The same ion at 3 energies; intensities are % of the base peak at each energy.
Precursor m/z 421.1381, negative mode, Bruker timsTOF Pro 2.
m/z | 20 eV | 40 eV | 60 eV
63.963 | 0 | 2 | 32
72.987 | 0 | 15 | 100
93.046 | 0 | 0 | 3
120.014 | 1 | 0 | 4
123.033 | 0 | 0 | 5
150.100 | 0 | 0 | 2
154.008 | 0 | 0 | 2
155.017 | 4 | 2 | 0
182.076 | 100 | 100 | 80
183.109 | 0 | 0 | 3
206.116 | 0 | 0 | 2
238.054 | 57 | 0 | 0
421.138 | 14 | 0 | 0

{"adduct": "[M-H]-", "fragments": "238.054 C11H12NO3S-; 182.076 C8H12N3S-; 63.963 O2S-", "formula": "C19H26N4O3S2", "smiles": "O=C(NCCCS(=O)(=O)Cc1ccccc1)Nc1nnc(C2CCCCC2)s1", "name": "3-(5-cyclohexyl-1,3,4-thiadiazol-2-yl)-1-(3-phenylmethanesulfonylpropyl)urea"}
